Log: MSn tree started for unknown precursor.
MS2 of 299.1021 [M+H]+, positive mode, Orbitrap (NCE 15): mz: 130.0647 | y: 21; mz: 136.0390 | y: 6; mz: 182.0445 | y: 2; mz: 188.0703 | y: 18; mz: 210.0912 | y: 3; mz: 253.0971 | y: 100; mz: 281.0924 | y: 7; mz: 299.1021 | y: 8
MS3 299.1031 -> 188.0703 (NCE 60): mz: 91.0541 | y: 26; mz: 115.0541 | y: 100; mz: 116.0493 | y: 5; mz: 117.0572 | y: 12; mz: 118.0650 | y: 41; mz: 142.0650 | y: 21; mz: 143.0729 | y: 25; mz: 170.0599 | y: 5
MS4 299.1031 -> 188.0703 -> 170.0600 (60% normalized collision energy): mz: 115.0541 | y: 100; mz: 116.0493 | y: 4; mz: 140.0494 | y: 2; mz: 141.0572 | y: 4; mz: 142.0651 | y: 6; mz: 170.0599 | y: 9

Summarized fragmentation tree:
C16H15N2O4+ -(C5H5NO2)-> C11H10NO2+ -(H2O)-> C11H8NO+
Formula: C16H14N2O4
Class: Carboxylic acids and derivatives / Amino acids, peptides, and analogues
Smiles: c12ccccc1c(CC(NC(=O)c1ccco1)C(=O)O)c[nH]2
Name: 2-[(Furan-2-carbonyl)-amino]-3-(1H-indol-3-yl)-propionic acid
